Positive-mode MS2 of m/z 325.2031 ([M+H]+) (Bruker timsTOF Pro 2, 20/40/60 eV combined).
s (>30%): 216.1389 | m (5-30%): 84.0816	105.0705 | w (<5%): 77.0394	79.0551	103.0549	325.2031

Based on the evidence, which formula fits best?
C19H24N4O
Enter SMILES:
Cc1ccccc1CC(=O)N1CCCC1Cn1cc(C2CC2)nn1
Identified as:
1-[(2S)-2-[(4-cyclopropyl-1H-1,2,3-triazol-1-yl)methyl]pyrrolidin-1-yl]-2-(2-methylphenyl)ethan-1-one
